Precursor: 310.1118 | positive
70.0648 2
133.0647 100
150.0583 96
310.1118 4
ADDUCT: [M+H]+
CANDIDATE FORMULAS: C16H15N5S (-0.9 ppm), C10H14F3N5O3 (-1.1 ppm), C15H19NO4S (+3.4 ppm), C10H17ClF5N3 (+4.6 ppm); 20 CHNOPSFCl formulas within 5 ppm
FORMULA: C15H19NO4S
RDBE: 7
SMILES: CS(=O)(=O)C1CCN(C(=O)Cc2ccc3c(c2)CCO3)C1
INSTRUMENT: Orbitrap ID-X
COLLISION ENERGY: 30% (normalized)
